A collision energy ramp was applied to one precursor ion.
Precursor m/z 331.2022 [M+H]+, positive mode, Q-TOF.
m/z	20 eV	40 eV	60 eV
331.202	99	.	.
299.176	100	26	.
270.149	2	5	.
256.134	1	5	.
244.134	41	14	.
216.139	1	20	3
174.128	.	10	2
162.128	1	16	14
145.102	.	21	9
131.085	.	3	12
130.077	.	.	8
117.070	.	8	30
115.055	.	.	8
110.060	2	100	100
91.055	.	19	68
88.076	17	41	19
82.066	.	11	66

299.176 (C18H23N2O2+) dominates at low energy and 110.060 (C6H8NO+) at high energy.
Annotated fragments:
299.176 C18H23N2O2+, 244.134 C15H18NO2+, 216.139 C14H18NO+, 174.128 C12H16N+, 162.128 C11H16N+, 145.102 C11H13+, 131.085 C10H11+, 117.070 C9H9+
Formula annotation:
C19H26N2O3
Q: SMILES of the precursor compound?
COCCN1CC(C(=O)N2CCC(Cc3ccccc3)C2)CC1=O
Structure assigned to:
4-(3-benzylpyrrolidine-1-carbonyl)-1-(2-methoxyethyl)pyrrolidin-2-one
